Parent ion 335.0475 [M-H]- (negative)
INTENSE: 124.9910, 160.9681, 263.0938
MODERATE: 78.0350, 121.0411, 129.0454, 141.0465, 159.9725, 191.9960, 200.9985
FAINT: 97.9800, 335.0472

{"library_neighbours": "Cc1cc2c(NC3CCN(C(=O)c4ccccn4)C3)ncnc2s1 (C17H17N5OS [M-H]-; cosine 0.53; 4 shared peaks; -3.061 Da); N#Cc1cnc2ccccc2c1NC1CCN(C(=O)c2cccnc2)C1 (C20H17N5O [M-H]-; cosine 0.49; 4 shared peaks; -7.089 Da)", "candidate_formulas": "C15H14Cl2N4O (+0.9 ppm), C15H13ClF4O2 (+2.3 ppm), C12H15Cl2FN4O2 (-2.5 ppm); 119 CHNOPSFCl formulas within 10 ppm", "formula": "C15H14Cl2N4O", "precursor_ion": "C15H13Cl2N4O-", "fragments": "263.0938 C15H11N4O-; 160.9681 C5H3Cl2N2-; 124.9910 C5H2ClN2-", "smiles": "O=C(c1cccnc1)N1CCC(Nc2ncc(Cl)cc2Cl)C1", "instrument": "Bruker timsTOF Pro 2", "collision_energy": "40 eV", "ccs": "177.2"}
